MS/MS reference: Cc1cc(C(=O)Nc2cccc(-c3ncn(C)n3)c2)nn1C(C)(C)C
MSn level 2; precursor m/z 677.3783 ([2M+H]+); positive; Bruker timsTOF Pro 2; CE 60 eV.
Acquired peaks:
# big peaks
109.040 175.098 283.131
# mid-size peaks
165.103
# small peaks
265.119
